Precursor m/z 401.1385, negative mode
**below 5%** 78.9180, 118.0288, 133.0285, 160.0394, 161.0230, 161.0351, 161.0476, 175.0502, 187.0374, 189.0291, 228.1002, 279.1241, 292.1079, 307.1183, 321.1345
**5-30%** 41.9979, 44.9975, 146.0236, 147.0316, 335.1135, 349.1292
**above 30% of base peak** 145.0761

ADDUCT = [M+Cl]-
CANDIDATE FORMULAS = C20H22N4O3 (-0.3 ppm), C13H27F4N2O3P (-1.2 ppm), C8H22F4N10S (+1.4 ppm), C14H28Cl2N6O (-2.9 ppm); 32 CHNOPSFCl formulas within 5 ppm
FORMULA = C20H22N4O3
GROUPS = methoxy; aniline nitrogen; benzene ring
SMILES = COc1ccc(Cc2n[nH]c(Nc3cc(C)cc(C)c3)nc2=O)cc1OC
INSTRUMENT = Orbitrap ID-X
COLLISION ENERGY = NCE 60%
